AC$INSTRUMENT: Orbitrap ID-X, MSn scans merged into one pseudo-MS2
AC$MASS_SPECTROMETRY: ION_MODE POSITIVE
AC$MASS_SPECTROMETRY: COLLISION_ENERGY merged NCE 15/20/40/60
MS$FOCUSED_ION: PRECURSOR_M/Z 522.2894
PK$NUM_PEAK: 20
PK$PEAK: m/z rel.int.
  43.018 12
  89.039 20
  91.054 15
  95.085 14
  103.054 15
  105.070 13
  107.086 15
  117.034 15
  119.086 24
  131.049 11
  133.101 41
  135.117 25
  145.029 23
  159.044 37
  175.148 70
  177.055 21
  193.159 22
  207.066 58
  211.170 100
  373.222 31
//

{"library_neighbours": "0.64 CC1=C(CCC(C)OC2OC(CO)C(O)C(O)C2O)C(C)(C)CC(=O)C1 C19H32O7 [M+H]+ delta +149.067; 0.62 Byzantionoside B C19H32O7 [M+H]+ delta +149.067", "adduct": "[M+NH4]+", "neutral_mass": "504.2571", "candidate_formulas": "C18H33FN10O6 (-2.5 ppm), C24H40O11 (-3.0 ppm), C20H36F4N4O6 (-3.0 ppm); 114 CHNOPSFCl formulas within 5 ppm", "formula": "C24H40O11"}
